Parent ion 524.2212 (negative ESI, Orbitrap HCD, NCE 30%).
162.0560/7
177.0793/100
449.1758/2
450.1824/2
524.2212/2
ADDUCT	[M-H]-
FORMULA	C31H31N3O5
PRECURSOR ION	C31H30N3O5-
CLASS	Organoheterocyclic compounds > Diazanaphthalenes > Benzodiazines
SMILES	c12ccccc1NC(c1ccc(OC)c(COc3c(C)cc(NC(C)=O)cc3C)c1)N(Cc1ccco1)C2=O
